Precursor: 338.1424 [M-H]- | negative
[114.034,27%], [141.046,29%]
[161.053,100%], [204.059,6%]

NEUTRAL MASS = 339.1495
CANDIDATE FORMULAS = C18H18FN5O (+0.4 ppm), C18H26FNS2 (+1.8 ppm), C16H23FN3O2P (-4.5 ppm); 43 CHNOPSFCl formulas within 10 ppm
FORMULA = C18H18FN5O
SMILES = Cn1ncc2c1CCCC2NC(=O)c1ccc(-n2cccn2)c(F)c1
INSTRUMENT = Bruker timsTOF Pro 2
COLLISION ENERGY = 40 eV
CCS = 188.1
